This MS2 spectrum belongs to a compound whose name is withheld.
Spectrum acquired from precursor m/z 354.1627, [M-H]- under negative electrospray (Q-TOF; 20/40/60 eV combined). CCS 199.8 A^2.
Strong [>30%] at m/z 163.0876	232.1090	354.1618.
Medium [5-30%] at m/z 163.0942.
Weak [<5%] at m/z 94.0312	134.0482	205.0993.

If [M-H]- is correct, the neutral compound is 354.1627 + 1.0073 = 355.1700 Da.
formula_candidates=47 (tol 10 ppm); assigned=C20H22FN3O2; error=+1.0 ppm; rdbe=11
What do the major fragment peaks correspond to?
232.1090 C12H14N3O2-, loss of C8H7F
205.0993 C11H13N2O2-, loss of C9H8FN
163.0876 C9H11N2O-, loss of C11H10FNO
Matched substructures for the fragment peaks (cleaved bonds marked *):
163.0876 *c1ccc(N2CCOCC2)nc1
Structure: c1(C2CC(NC(=O)c3ccc(N4CCOCC4)nc3)C2)ccccc1F (C20H22FN3O2).
